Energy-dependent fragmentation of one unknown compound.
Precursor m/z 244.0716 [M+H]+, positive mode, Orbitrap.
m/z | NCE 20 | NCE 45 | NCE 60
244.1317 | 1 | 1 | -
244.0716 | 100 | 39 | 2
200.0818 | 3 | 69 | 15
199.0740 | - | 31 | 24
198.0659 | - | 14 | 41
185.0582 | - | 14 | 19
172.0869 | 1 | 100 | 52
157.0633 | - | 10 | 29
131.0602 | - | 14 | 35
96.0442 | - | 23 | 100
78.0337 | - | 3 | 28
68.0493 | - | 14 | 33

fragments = 200.0818 C11H10N3O+; 199.0740 C11H9N3O+; 198.0659 C11H8N3O+; 185.0582 C10H7N3O+; 172.0869 C10H10N3+; 157.0633 C9H7N3+
formula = C12H9N3O3
smiles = Cn1c(C(=O)O)cc2c(=O)n3ccccc3nc21
